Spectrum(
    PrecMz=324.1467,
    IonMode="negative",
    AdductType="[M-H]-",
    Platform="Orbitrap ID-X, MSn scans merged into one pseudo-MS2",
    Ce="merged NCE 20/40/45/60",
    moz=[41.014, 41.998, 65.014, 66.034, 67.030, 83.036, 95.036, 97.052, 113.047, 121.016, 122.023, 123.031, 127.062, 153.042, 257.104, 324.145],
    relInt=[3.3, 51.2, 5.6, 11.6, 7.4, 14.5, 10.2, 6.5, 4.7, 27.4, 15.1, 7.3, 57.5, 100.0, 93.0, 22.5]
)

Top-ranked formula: C17H19N5O2. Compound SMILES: COCc1nc(NC(=O)CC(c2ccccc2)n2cccc2)n[nH]1.
